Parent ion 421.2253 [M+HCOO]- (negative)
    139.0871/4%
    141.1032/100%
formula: C20H29FN4O2
groups: amide, tertiary amine, urea, benzene ring, piperidine, aryl fluoride
smiles: CC(=O)NC1CCCN(C(=O)NC2CCN(Cc3ccc(F)cc3)CC2)C1
instrument: Bruker timsTOF Pro 2
collision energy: 40 eV
ccs: 207.8
